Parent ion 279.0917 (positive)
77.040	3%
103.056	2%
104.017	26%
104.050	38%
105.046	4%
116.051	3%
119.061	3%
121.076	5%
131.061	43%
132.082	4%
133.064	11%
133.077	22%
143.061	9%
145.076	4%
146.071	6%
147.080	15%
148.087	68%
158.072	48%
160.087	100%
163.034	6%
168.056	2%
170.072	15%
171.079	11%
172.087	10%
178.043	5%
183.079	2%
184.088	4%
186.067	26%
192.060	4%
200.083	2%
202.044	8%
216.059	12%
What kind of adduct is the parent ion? [M+H]+
Molecule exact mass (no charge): 278.0837
Formulas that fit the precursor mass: C12H14N4O2S (+2.4 ppm), C7H9F3N8O (-2.6 ppm), C6H14ClF3N6O (-9.2 ppm); 35 CHNOPSFCl formulas within 10 ppm
Determine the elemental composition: C12H14N4O2S
Proposed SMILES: Cc1ccc(NC(=O)CSCC(N)=O)c2[nH]ncc12
Compound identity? 2-({[(4-methyl-1H-indazol-7-yl)carbamoyl]methyl}sulfanyl)acetamide
Instrument: Bruker timsTOF Pro 2
Which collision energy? 40 eV
CCS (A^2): 223.7
